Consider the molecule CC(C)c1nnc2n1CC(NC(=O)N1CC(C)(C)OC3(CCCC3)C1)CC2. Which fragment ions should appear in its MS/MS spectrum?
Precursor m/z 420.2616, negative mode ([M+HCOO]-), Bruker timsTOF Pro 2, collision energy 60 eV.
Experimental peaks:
81.034|0.22 C5H5O-, 83.050|0.46 C5H7O-, 97.066|0.04 C6H9O-, 123.081|0.11 C8H11O-, 147.078|0.06, 147.082|0.08, 148.088|0.26 C8H10N3-, 162.104|1.00 C9H12N3-, 168.141|0.07, 179.131|0.14 C9H15N4-, 203.094|0.03 C10H11N4O-, 205.109|0.07 C10H13N4O-
Collision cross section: 209.8
